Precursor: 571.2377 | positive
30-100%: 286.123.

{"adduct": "[2M+H]+", "neutral_mass": "285.1147", "formula": "C12H19N3O3S", "precursor_ion": "C24H39N6O6S2+", "instrument": "Bruker timsTOF Pro 2", "collision_energy": "20 eV", "ccs": "226.8"}
